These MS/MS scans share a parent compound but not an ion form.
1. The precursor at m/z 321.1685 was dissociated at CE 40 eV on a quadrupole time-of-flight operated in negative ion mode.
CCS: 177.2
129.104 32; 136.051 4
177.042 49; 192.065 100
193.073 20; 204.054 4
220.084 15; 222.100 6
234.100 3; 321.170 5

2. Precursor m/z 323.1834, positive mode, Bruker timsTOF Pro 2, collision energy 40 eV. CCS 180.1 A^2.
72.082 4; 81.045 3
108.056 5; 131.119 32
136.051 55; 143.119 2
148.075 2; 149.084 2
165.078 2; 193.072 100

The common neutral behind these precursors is 322.1758 from 321.1685 as [M-H]-, 322.1761 from 323.1834 as [M+H]+.
1. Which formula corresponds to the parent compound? C14H22N6O3
2. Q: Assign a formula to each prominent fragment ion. from the [M-H]- precursor, 222.100 C9H12N5O2-, 220.084 C9H10N5O2-, 193.073 C8H9N4O2-, 177.042 C7H5N4O2-, 129.104 C6H13N2O-
3. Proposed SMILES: CC(C)NC(=O)CN(C)Cc1nc2c(=O)n(C)c(=O)n(C)c2[nH]1
